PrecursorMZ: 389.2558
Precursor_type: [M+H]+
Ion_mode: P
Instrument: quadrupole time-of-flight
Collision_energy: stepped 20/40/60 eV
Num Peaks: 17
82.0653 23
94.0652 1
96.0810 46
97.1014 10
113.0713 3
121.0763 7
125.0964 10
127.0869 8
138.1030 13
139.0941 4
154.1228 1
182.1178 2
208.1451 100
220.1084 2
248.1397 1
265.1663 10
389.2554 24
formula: C21H32N4O3
groups: amide, pyrrolidine
smiles: CC(C)c1nnc(C23CCC2CCN3C(=O)CNC(=O)CC2CCCCC2)o1
